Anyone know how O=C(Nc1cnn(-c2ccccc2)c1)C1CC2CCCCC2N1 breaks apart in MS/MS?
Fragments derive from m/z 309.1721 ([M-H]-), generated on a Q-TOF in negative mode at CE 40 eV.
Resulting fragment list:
strong (>30%): 131.061 184.052 282.162 309.172
medium (5-30%): 92.051 116.051 130.054 141.046 157.041 158.071 159.056 185.061 186.068 199.076 307.156
weak (<5%): 129.045
Collision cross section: 182.8
